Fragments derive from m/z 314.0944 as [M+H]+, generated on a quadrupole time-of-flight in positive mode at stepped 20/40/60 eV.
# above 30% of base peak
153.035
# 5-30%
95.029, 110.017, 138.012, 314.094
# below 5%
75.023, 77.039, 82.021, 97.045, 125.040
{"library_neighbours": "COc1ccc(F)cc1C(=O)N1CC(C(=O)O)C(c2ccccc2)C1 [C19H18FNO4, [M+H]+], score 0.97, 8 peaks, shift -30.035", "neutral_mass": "313.0863", "candidate_formulas": "C17H16NO3P (+1.1 ppm), C8H14ClF2N7O2 (+1.8 ppm), C10H20ClN3O4S (+2.6 ppm), C16H12FN3O3 (+2.7 ppm), C11H10F3N7O (-8.8 ppm); 54 CHNOPSFCl formulas within 10 ppm", "formula": "C16H12FN3O3", "fragments": "153.035 C8H6FO2+; 97.045 C6H6F+; 95.029 C6H4F+", "diagnostic_ions": "77.039 = phenyl", "smiles": "c1cc(OC)c(C(=O)Nc2cccc(-c3nnco3)c2)cc1F"}
